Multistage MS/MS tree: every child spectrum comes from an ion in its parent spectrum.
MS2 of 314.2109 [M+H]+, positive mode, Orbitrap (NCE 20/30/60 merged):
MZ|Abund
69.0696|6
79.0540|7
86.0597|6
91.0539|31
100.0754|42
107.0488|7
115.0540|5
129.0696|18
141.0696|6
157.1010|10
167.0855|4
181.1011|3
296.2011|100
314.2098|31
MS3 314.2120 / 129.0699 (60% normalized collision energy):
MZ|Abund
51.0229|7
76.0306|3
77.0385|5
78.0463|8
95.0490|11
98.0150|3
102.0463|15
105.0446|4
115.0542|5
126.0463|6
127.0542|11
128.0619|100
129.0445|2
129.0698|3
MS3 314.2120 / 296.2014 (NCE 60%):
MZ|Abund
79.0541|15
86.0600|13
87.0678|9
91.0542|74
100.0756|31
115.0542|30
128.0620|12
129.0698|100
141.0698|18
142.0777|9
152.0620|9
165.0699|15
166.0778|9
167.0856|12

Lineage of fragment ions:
C20H28NO2+, minus C10H19NO2 gives C10H9+
C20H28NO2+, minus H2O gives C20H26NO+
FORMULA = C20H27NO2
SMILES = OC(CC#CCN1CCOCC1)(c1ccccc1)C1CCCC1
